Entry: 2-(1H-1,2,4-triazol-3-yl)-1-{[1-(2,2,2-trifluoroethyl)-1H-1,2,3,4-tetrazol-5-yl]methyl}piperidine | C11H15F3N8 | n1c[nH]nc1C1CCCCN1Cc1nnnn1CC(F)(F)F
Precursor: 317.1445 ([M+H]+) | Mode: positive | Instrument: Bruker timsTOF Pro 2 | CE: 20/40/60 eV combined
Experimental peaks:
{165.114, 100},{136.088, 13},{122.072, 8},{108.056, 3},{96.081, 3}
